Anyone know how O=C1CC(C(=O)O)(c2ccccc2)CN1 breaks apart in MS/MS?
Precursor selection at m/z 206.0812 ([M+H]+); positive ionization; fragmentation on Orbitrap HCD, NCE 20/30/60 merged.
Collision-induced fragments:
mz,intensity
79.0538,4
91.0538,22
103.0538,6
107.0488,2
115.0538,44
117.0696,69
132.0805,3
143.0489,2
160.0755,100
206.0809,46
